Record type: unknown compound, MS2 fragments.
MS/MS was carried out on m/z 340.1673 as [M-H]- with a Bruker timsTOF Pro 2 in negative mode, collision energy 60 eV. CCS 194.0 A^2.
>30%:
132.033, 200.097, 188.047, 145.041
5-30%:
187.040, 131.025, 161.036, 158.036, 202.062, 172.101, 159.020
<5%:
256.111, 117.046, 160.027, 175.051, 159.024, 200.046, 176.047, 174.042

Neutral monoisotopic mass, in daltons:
341.1739
State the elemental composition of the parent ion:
C19H22N3O3-
Fragment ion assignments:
202.062 C10H8N3O2-; 200.097 C12H12N2O-; 188.047 C9H6N3O2-; 161.036 C8H5N2O2-; 158.036 C8H4N3O-; 145.041 C8H5N2O-; 132.033 C7H4N2O-; 131.025 C7H3N2O-
Composition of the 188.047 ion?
C9H6N3O2-
Which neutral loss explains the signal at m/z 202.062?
C9H14O
Predicted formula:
C19H23N3O3
How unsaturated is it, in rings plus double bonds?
10
Identify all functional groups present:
amide; alcohol; benzene ring; imidazole
Molecular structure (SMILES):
C(=O)(c1ccc2c(c1)[nH]c(=O)n2C1CCCC1)N1CC(O)(C2CC2)C1
Proposed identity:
1-cyclopentyl-5-(3-cyclopropyl-3-hydroxyazetidine-1-carbonyl)-2,3-dihydro-1H-1,3-benzodiazol-2-one
